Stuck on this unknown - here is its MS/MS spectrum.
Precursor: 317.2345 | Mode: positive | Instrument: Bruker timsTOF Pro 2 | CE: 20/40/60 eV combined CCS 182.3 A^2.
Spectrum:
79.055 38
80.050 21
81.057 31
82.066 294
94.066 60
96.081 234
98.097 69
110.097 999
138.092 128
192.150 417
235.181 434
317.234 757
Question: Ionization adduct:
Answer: [M+H]+
Question: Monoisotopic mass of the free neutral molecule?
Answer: 316.2263
Question: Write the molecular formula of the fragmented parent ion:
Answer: C18H29N4O+
Question: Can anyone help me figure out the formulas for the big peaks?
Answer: 235.181 C14H23N2O+, 192.150 C11H18N3+, 110.097 C7H12N+, 96.081 C6H10N+, 82.066 C5H8N+
Question: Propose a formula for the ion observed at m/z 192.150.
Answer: C11H18N3+
Question: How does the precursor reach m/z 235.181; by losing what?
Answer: C4H6N2
Question: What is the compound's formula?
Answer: C18H28N4O
Question: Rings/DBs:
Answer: 7
Question: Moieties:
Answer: tertiary amine; piperidine; pyrazole
Question: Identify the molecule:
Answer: 1-[(5-tert-butyl-1,3-oxazol-2-yl)methyl]-2-[(4-methyl-1H-pyrazol-1-yl)methyl]piperidine
Question: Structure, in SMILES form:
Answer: Cc1cnn(CC2CCCCN2Cc2ncc(C(C)(C)C)o2)c1
